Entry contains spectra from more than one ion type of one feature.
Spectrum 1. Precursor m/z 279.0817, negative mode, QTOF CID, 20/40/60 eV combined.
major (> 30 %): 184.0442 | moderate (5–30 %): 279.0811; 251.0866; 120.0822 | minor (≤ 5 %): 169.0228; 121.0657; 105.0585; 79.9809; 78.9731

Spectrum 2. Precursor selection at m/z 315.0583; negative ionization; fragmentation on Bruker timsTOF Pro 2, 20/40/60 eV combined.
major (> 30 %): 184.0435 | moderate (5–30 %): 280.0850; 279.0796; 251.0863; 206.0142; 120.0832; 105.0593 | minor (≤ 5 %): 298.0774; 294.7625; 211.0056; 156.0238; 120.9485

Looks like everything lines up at 280.0890 from 279.0817 as [M-H]-; 280.0889 from 315.0583 as [M+Cl]- neutral.
1. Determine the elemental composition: C13H16N2O3S
2. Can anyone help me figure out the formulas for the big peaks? from the [M-H]- precursor, 251.0866 C12H15N2O2S-; 184.0442 C8H10NO2S-; 79.9809 H2NO2S-; 78.9731 HNO2S-
3. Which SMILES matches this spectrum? CCc1cccc(S(=O)(=O)NCCc2cnoc2)c1
